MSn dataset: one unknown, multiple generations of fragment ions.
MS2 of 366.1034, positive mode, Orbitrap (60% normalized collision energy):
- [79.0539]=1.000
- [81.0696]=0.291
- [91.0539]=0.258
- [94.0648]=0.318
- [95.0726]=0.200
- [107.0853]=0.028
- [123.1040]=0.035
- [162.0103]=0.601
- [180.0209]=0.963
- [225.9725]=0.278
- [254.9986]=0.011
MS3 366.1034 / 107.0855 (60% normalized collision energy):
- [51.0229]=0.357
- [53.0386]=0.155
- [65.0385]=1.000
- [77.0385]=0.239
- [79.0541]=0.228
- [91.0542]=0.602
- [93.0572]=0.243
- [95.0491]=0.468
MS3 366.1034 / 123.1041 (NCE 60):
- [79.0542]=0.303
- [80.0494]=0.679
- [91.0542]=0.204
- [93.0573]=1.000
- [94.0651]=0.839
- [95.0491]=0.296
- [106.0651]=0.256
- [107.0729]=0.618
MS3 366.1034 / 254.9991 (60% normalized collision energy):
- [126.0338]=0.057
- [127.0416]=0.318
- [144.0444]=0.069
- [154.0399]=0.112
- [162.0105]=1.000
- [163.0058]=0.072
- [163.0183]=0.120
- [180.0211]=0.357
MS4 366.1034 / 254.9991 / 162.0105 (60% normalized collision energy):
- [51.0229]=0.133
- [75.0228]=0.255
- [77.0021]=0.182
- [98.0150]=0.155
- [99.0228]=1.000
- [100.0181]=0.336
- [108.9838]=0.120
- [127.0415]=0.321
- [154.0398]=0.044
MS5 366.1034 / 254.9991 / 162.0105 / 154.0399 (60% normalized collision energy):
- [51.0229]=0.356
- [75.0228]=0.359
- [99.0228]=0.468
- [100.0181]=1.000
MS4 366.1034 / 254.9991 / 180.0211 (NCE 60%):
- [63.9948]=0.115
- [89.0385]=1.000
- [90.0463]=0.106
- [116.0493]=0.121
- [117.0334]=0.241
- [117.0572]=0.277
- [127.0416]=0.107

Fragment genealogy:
C17H21ClN3O2S+, minus C9H10ClN3O2S gives C8H11+
C17H21ClN3O2S+, minus C9H8ClN2O2S gives C8H13N+
C17H21ClN3O2S+, minus C7H13N gives C10H8ClN2O2S+, minus CH3NO2S gives C9H5ClN+
What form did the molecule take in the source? [M+H]+. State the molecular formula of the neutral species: C17H20ClN3O2S. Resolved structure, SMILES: C1CCC12CC(CN)CN2S(=O)(=O)c1cccc2c(Cl)ccnc12.
